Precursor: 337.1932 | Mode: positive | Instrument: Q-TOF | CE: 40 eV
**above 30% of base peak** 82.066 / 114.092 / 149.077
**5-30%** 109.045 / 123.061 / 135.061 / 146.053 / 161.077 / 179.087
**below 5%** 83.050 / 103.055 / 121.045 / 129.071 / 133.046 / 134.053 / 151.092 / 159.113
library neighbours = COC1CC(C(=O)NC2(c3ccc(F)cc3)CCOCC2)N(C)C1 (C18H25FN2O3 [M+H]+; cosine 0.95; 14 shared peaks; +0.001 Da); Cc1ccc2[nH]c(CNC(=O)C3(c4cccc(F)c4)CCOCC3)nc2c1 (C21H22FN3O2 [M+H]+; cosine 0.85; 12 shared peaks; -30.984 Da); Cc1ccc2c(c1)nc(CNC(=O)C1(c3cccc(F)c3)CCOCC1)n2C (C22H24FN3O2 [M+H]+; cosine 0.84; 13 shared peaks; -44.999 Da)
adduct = [M+H]+
formula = C18H25FN2O3
precursor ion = C18H26FN2O3+
fragments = 161.077 C11H10F+, 149.077 C10H10F+, 114.092 C6H12NO+, 109.045 C7H6F+, 82.066 C5H8N+
diagnostic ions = 109.045 = fluorobenzyl
groups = amide; methoxy; tertiary amine; benzene ring; pyrrolidine; aryl fluoride
smiles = COC1CC(C(=O)NC2(c3cccc(F)c3)CCOCC2)N(C)C1
